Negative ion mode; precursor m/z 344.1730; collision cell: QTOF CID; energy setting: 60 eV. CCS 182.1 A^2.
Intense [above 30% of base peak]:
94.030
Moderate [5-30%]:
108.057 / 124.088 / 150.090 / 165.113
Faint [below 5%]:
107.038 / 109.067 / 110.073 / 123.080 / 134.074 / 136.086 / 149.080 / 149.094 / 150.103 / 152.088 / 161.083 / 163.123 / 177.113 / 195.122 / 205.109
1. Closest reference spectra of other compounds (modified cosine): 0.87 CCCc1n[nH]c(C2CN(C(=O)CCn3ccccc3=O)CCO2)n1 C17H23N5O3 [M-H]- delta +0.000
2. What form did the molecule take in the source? [M-H]-
3. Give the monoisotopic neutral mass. 345.1801
4. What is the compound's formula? C17H23N5O3
5. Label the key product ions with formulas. 165.113 C8H13N4-; 150.103 C8H12N3-; 124.088 C6H10N3-; 108.057 C5H6N3-; 94.030 C5H4NO-
6. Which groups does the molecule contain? amide; pyridine; morpholine
7. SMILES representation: CC(C)c1n[nH]c(C2CN(C(=O)CCn3ccccc3=O)CCO2)n1
